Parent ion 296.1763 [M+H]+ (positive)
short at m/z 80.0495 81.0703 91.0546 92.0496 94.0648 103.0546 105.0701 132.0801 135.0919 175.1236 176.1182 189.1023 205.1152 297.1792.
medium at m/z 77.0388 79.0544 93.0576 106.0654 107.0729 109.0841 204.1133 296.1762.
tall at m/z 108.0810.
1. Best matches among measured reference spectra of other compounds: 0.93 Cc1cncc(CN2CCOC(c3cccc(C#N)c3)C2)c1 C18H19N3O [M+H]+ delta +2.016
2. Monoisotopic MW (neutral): 295.1685
3. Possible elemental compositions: C18H21N3O (+1.9 ppm), C16H26NO2P (-3.7 ppm), C10H25N5O3S (+4.1 ppm), C8H22FN9S (-4.3 ppm); 16 CHNOPSFCl formulas within 10 ppm
4. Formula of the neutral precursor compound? C18H21N3O
5. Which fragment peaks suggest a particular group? 77.0388 = phenyl
6. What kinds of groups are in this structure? lactam; tertiary amine; benzene ring; pyridine; piperazine
7. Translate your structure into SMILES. Cc1cncc(CN2CCNC(=O)C2c2ccccc2C)c1
8. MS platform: Bruker timsTOF Pro 2
9. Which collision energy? stepped 20/40/60 eV
10. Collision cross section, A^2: 167.9
